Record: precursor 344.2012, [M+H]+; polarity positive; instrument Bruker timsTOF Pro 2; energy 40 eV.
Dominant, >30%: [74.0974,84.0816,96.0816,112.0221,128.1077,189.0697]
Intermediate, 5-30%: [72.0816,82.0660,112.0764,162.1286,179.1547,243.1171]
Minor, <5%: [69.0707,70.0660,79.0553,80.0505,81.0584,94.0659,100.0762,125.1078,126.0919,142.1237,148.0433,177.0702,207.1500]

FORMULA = C16H29N3O3S
SMILES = C1CN(S(=O)(=O)CC(C)(C)CC#N)CCC1C(=O)N(CC)CC
